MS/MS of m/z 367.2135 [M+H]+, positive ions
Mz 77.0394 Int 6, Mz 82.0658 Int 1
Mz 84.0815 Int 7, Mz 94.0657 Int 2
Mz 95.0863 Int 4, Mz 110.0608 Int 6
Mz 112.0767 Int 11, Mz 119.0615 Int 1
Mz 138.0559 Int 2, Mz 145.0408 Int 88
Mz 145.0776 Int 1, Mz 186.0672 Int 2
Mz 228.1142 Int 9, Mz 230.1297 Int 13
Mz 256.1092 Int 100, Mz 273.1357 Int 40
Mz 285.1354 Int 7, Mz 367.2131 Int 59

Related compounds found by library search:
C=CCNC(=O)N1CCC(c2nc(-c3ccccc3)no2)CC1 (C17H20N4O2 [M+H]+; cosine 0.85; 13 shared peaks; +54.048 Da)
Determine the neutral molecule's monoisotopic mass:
366.2056
Write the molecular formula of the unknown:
C21H26N4O2
Any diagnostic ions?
84.0815 = tetrahydropyridinium (piperidine type); 77.0394 = phenyl
Can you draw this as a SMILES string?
c1cccc(-c2noc(C3CCN(C(=O)NCCC4=CCCC4)CC3)n2)c1
Instrument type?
Bruker timsTOF Pro 2
Which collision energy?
stepped 20/40/60 eV
CCS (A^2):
186.5
